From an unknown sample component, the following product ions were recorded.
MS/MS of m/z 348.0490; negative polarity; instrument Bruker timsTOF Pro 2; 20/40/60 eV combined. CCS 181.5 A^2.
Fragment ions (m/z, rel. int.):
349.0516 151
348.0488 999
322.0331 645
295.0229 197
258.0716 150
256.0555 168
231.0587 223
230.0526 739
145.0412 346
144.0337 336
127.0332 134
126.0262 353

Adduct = [M-H]-
Formula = C15H15N3O3S2
Groups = amide; sulfonamide; benzene ring; thiazole; alkyne
Smiles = C#CCNS(=O)(=O)c1cccc(C(=O)Nc2nc(C)c(C)s2)c1
